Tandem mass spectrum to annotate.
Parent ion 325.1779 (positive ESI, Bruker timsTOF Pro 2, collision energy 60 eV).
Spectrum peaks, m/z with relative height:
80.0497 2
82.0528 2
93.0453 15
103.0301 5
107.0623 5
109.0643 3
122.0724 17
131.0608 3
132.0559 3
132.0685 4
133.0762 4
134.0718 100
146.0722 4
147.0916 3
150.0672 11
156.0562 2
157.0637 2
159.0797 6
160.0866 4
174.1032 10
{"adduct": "[M+H]+", "formula": "C17H20N6O", "name": "5-({[(2S,4S)-4-methoxy-1-(6-methylpyrimidin-4-yl)pyrrolidin-2-yl]methyl}amino)pyridine-2-carbonitrile", "smiles": "COC1CC(CNc2ccc(C#N)nc2)N(c2cc(C)ncn2)C1"}
